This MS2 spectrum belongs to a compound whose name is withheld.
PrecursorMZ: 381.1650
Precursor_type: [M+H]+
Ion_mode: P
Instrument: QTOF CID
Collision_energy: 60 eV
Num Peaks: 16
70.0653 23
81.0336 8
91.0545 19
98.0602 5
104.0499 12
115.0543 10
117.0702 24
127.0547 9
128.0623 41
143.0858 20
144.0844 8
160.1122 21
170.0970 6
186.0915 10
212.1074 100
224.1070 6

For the [M+H]+ case the neutral comes to 381.1650 - 1.0073 = 380.1577 Da.
formula_candidates=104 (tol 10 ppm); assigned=C19H25FN2O3S; error=+1.9 ppm; rdbe=8
Annotated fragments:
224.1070 C15H14NO+, loss of C4H12FNO2S
212.1074 C14H14NO+, loss of C5H12FNO2S
186.0915 C12H12NO+, loss of C7H14FNO2S
170.0970 C12H12N+, loss of C7H14FNO3S
160.1122 C11H14N+, loss of C8H12FNO3S
104.0499 C7H6N+, loss of C12H20FNO3S
70.0653 C4H8N+, loss of C15H18FNO3S; pyrrolinium (proline/pyrrolidine immonium)
Compound: CC(C)c1oc(C2CCCN2S(=O)(=O)CCCF)nc1-c1ccccc1; Formula: C19H25FN2O3S
